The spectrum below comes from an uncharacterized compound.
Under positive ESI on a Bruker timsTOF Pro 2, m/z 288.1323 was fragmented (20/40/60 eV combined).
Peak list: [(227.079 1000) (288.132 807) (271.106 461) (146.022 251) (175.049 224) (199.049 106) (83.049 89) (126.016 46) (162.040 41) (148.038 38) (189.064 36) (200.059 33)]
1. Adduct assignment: [M+H]+
2. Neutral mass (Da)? 287.1245
3. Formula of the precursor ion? C13H17F3N3O+
4. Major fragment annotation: 271.106 C13H14F3N2O+, 227.079 C11H10F3N2+, 199.049 C9H6F3N2+, 175.049 C7H6F3N2+, 162.040 C6H5F3N2+, 148.038 C6H5F3N+, 146.022 C6H3F3N+, 83.049 C5H7O+
5. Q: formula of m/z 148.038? C6H5F3N+
6. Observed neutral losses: H3N (ammonia) to 271.106
7. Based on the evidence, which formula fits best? C13H16F3N3O
8. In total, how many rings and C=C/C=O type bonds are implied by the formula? 6
9. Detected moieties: amide, aniline nitrogen, pyridine, piperidine, trifluoromethyl
10. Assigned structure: NC(=O)CC1CCN(c2cc(C(F)(F)F)ccn2)CC1
